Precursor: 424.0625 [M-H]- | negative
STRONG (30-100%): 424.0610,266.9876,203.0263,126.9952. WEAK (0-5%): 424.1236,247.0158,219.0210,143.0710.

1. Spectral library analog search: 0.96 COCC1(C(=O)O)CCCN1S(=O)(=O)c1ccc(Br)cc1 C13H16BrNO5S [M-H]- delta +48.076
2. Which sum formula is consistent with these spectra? C19H20ClNO6S
3. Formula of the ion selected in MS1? C19H19ClNO6S-
4. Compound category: Benzene and substituted derivatives / Diphenylethers
5. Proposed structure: O=C(NO)C1(CS(=O)(=O)c2ccc(Oc3ccc(Cl)cc3)cc2)CCOCC1
6. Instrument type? Orbitrap ID-X
7. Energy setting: NCE 20/30/60 merged
